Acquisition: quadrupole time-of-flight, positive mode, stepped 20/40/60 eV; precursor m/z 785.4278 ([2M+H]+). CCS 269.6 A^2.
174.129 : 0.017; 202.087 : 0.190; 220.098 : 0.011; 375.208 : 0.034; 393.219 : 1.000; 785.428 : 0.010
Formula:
C24H28N2O3
Can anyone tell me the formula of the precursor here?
C48H57N4O6+
Elucidated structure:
O=C1CCCN1Cc1cccc(C(=O)N2CCC(c3ccccc3)C(CO)C2)c1
